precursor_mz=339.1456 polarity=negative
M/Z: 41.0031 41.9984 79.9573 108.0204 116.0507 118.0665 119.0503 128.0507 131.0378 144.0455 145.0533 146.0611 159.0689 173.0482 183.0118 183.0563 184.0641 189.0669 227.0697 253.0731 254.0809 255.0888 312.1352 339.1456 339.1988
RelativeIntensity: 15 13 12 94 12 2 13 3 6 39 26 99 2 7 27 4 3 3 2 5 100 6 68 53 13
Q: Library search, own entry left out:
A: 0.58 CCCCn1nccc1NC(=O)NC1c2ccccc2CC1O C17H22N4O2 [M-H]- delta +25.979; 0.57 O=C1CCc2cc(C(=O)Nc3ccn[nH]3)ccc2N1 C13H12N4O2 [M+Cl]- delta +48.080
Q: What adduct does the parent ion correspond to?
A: [M-H]-
Q: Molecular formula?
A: C18H20N4O3
Q: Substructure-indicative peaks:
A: 41.9984 = cyanate
Q: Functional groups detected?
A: amide; lactam; benzene ring; pyrazole
Q: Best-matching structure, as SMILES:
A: O=C1CCc2cc(C(=O)Nc3cnn(CC4CCCO4)c3)ccc2N1
Q: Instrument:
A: Orbitrap ID-X, MSn scans merged into one pseudo-MS2
Q: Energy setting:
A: NCE 20/40/45/60 merged
